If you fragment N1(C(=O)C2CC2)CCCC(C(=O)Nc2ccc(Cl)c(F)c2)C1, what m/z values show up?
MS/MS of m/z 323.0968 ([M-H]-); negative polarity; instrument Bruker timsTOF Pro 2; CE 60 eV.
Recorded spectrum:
high [over 30%]:
83.051, 110.062, 144.002
mid [5 to 30%]:
84.046
low [up to 5%]:
85.031
CCS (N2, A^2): 178.5
